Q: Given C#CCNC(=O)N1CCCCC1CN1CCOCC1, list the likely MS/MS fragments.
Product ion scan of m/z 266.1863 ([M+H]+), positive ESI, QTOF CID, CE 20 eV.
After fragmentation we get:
{"peak_list": [[98.0966, 20, "C6H12N+"], [179.1188, 49, "C10H15N2O+"], [185.1658, 100, "C10H21N2O+"], [266.1866, 8, "C14H24N3O2+"]]}
Ion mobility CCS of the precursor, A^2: 161.1
